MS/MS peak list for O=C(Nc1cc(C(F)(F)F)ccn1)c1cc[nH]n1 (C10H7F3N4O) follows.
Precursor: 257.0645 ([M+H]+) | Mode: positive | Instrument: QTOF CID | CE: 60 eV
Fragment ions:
big peaks (above 30% of base peak): [95.024 126.016 146.022]
mid-size peaks (5-30%): [75.005 163.049]
small peaks (below 5%): [99.004 119.011]
Collision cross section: 148.0
